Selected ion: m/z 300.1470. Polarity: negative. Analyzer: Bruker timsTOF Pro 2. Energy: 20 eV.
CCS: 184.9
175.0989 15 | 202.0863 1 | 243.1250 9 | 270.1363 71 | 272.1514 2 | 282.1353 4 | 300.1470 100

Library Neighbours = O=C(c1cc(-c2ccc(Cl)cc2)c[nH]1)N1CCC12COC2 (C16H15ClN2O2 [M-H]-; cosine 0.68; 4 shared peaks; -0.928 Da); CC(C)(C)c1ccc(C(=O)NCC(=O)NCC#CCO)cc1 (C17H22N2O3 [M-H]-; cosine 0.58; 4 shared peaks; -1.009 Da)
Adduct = [M-H]-
Formula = C15H19N5O2
Rdbe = 9
Smiles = Cc1nn(C)c(C)c1-c1cc(C(=O)NC2C3COCC32)[nH]n1
Name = 1',3',5'-trimethyl-N-[(1R,5S,6R)-3-oxabicyclo[3.1.0]hexan-6-yl]-1H,1'H-[3,4'-bipyrazole]-5-carboxamide
